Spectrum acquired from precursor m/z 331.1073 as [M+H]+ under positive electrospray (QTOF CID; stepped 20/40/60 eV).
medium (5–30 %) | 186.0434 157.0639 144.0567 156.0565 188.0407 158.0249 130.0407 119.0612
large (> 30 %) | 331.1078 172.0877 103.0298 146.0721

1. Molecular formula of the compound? C15H15ClN6O
2. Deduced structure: c1(N2CCN(c3cnn(C)c(=O)c3Cl)CC2)cc(C#N)ccn1
3. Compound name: 2-[4-(5-chloro-1-methyl-6-oxo-1,6-dihydropyridazin-4-yl)piperazin-1-yl]pyridine-4-carbonitrile
